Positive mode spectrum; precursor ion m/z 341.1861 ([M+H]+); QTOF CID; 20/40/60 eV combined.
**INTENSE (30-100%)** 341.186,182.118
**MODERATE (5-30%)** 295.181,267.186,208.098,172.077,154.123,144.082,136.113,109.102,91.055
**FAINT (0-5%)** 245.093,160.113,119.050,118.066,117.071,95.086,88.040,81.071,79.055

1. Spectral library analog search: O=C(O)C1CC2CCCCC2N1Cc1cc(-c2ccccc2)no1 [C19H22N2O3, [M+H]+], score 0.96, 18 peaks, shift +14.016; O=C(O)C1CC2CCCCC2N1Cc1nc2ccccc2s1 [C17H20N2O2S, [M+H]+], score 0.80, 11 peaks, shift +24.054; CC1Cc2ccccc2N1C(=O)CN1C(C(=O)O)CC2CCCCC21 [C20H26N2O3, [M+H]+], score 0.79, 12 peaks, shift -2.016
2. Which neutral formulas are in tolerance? C20H24N2O3 (+0.4 ppm), C17H31ClF2S (-4.4 ppm), C12H29ClN6OS (-7.0 ppm), C15H30F2N2S2 (-8.9 ppm); 42 CHNOPSFCl formulas within 10 ppm
3. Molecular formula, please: C20H24N2O3
4. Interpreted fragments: 295.181 C19H23N2O+, 182.118 C10H16NO2+, 172.077 C11H10NO+, 136.113 C9H14N+, 91.055 C7H7+
5. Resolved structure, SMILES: C1CCC2C(C1)CC(C(=O)O)N2Cc1cc(-c2ccc(C)cc2)no1
